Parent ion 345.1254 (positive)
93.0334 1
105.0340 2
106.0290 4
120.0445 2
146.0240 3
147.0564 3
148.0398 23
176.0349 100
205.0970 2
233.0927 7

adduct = [M+H]+
formula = C18H17FN2O4
diagnostic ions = 105.0340 = benzoyl
smiles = CC(COc1cccc(F)c1)NC(=O)c1cccc2c1OCC(=O)N2
name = N-[1-(3-fluorophenoxy)propan-2-yl]-3-oxo-3,4-dihydro-2H-1,4-benzoxazine-8-carboxamide
instrument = Bruker timsTOF Pro 2
collision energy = 40 eV
ccs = 182.4
